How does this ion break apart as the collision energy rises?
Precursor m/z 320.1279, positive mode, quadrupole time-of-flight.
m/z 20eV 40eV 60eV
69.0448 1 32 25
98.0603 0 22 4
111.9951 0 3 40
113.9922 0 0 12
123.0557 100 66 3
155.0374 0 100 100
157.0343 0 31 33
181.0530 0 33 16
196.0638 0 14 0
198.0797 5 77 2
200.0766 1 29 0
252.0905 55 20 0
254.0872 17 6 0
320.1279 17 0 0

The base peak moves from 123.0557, C6H7N2O+, at the lowest energy to 155.0374, C7H8ClN2+, at the highest.
Fragmented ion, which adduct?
[M+H]+
For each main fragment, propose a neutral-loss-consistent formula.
252.0905 C12H15ClN3O+; 198.0797 C9H13ClN3+; 196.0638 C9H11ClN3+; 181.0530 C9H10ClN2+; 155.0374 C7H8ClN2+; 123.0557 C6H7N2O+; 111.9951 C5H3ClN+; 98.0603 C5H8NO+
Which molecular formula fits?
C15H18ClN5O
What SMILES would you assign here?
O=C(CCn1cccn1)N1CCN(c2ccc(Cl)cn2)CC1
Exam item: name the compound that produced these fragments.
1-[4-(5-chloropyridin-2-yl)piperazin-1-yl]-3-(1H-pyrazol-1-yl)propan-1-one
